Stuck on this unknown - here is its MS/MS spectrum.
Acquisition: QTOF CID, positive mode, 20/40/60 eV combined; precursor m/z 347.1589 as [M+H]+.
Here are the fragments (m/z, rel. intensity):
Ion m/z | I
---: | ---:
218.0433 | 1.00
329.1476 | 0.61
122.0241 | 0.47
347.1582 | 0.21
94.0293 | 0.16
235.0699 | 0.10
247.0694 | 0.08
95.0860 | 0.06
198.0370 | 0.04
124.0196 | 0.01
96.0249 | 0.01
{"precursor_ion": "C16H22F3N2O3+", "formula": "C16H21F3N2O3", "smiles": "CC(Oc1ncccc1C(=O)NCC1(CO)CCCC1)C(F)(F)F"}
